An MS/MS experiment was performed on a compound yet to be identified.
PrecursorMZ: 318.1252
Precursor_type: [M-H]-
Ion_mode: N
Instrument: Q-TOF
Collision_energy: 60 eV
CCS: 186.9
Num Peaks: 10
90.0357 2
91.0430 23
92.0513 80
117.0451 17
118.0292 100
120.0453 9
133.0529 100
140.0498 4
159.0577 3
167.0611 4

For [M-H]- the neutral molecule weighs 318.1252 + 1.0073 = 319.1325.
formula_candidates=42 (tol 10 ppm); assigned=C19H17N3O2; error=+1.3 ppm; rdbe=13
Working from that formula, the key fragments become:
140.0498 C10H6N-, loss of C9H10N2O2
133.0529 C8H7NO-, loss of C11H9N2O
120.0453 C7H6NO-, loss of C12H10N2O
118.0292 C7H4NO-, loss of C12H12N2O
117.0451 C7H5N2-, loss of C12H11NO2
92.0513 C6H6N-, loss of C13H10N2O2
91.0430 C6H5N-, loss of C13H11N2O2
In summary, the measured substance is O=C(NCc1nccc2ccccc12)c1ccc(NC(C)=O)cc1, of composition C19H17N3O2.
